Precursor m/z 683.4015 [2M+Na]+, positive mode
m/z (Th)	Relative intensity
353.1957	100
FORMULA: C18H26N4O2
FRAGMENTS: 353.1957 C18H26N4NaO2+
INSTRUMENT: Bruker timsTOF Pro 2
COLLISION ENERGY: stepped 20/40/60 eV
CCS: 271.4
